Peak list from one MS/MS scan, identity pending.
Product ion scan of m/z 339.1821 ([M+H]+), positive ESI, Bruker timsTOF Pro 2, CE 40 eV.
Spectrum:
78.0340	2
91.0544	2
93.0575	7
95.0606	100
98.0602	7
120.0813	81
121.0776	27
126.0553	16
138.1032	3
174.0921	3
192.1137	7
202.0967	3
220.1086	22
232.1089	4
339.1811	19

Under [M+H]+, neutral M equals 339.1821 - 1.0073 = 338.1748 Da.
Formula: C19H22N4O2, +1.6 ppm, RDBE 11 (one of 38 candidates at 10 ppm).
Explained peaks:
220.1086 C11H14N3O2+, loss of C8H9N
126.0553 C6H8NO2+, loss of C13H15N3
121.0776 C7H9N2+, loss of C12H14N2O2
120.0813 C8H10N+, loss of C11H13N3O2
95.0606 C5H7N2+, loss of C14H16N2O2
Parts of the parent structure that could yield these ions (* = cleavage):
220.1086 *C(=O)CC(*)C(=O)NCCNc1ccncc1
121.0776 *CCNc1ccncc1
120.0813 *CN(*)c1ccc(C)cc1
95.0606 *Nc1ccncc1
Formula C19H22N4O2 - structure c1cc(NCCNC(=O)C2CC(=O)N(c3ccc(C)cc3)C2)ccn1.
